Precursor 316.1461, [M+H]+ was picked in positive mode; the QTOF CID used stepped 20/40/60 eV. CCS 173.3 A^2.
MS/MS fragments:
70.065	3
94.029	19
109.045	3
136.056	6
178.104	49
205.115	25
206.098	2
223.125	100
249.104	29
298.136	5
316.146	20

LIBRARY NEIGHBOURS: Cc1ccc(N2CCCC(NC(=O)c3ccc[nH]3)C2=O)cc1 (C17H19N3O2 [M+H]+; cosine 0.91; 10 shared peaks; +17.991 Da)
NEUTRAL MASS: 315.1383
FORMULA: C17H18FN3O2
FRAGMENTS: 249.104 C13H14FN2O2+; 223.125 C12H16FN2O+; 205.115 C12H14FN2+; 178.104 C11H13FN+; 94.029 C5H4NO+
DIAGNOSTIC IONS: 109.045 = fluorobenzyl
SMILES: Cc1cc(F)ccc1N1CCCC(NC(=O)c2ccc[nH]2)C1=O
